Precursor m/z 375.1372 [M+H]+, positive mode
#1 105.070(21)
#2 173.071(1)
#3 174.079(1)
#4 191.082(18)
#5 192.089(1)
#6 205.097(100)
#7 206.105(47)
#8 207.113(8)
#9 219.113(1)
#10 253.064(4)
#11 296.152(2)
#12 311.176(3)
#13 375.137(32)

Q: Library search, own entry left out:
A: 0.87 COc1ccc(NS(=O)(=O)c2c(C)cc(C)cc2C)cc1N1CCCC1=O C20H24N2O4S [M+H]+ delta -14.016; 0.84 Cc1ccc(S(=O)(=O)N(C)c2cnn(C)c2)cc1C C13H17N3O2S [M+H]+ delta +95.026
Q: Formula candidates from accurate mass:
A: C19H22N2O4S (-0.3 ppm), C12H19FN8O3S (+3.8 ppm), C20H23O5P (+4.3 ppm), C17H27O5PS (-4.7 ppm); 61 CHNOPSFCl formulas within 5 ppm
Q: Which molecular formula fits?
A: C19H22N2O4S
Q: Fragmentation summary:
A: 206.105 C11H14N2O2+, 205.097 C11H13N2O2+, 105.070 C8H9+
Q: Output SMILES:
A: COc1ccc(NS(=O)(=O)CCc2ccccc2)cc1N1CCCC1=O
Q: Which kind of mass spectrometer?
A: Orbitrap ID-X
Q: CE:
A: NCE 30%
